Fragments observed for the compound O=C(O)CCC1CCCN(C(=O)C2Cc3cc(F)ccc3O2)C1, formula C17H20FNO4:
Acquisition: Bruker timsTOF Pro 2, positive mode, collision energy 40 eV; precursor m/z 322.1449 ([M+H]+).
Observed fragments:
>30% | 96.0814; 109.0455; 137.0407; 140.1078
5-30% | 95.0863; 123.0816; 138.0919
<5% | 158.1180
CCS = 172.2
